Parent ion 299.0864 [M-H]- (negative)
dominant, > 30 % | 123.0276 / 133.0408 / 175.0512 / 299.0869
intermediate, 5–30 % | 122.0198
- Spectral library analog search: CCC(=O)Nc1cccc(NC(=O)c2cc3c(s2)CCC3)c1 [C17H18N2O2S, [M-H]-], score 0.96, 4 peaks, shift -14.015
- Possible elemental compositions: C16H16N2O2S (+1.4 ppm), C10H19Cl2FN4O (+5.6 ppm), C8H21ClN6S2 (-7.0 ppm); 49 CHNOPSFCl formulas within 10 ppm
- Molecular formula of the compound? C16H16N2O2S
- Structural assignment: CC(=O)Nc1cccc(NC(=O)c2sccc2C2CC2)c1
- Instrument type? Bruker timsTOF Pro 2
- Collision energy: 20/40/60 eV combined
- CCS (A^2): 176.2
